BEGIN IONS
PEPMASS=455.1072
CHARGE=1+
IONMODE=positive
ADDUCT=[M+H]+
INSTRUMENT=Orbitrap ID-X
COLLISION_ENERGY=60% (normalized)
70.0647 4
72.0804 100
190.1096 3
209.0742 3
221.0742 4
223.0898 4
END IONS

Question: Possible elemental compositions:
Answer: C16H27N2O7PS2 (+0.4 ppm), C20H24Cl2N4O2S (+0.5 ppm), C34H14O2 (+1.2 ppm), C16H30ClF2O4PS2 (+4.3 ppm); 180 CHNOPSFCl formulas within 5 ppm
Question: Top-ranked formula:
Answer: C20H24Cl2N4O2S
Question: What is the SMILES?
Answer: CN(C)CCn1c2c(c(SCC(=O)Nc3ccc(Cl)c(Cl)c3)nc1=O)CCCC2
